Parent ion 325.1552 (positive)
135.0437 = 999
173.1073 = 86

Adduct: [M+H]+
Formula: C19H20N2O3
Diagnostic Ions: 135.0437 = methylenedioxybenzyl or methoxybenzoyl
Groups: amide; alcohol; methoxy; benzene ring
Smiles: CCC1=NN(C(=O)c2ccc(OC)cc2)C(O)(c2ccccc2)C1
Instrument: Orbitrap ID-X
Collision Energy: NCE 20
